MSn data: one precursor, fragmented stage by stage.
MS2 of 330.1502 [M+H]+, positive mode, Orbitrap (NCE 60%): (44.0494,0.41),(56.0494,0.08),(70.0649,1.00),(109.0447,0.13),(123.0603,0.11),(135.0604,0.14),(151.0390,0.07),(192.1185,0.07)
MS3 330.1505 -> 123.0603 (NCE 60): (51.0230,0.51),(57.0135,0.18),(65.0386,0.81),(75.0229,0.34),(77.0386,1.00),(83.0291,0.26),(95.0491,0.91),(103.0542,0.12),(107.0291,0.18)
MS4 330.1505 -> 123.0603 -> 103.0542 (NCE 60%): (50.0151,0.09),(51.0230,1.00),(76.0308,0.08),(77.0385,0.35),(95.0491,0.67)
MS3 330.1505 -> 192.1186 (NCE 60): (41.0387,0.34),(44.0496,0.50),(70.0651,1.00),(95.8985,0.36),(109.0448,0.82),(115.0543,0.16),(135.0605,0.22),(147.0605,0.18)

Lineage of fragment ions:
C19H21FNO3+ -(C11H13NO3)-> C8H8F+ -(FH)-> C8H7+
C19H21FNO3+ -(C7H6O3)-> C12H15FN+
- Molecular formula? C19H20FNO3
- Give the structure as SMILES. Fc1ccc(C2CCNCC2COc2ccc3c(c2)OCO3)cc1
- Which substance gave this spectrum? paroxetine
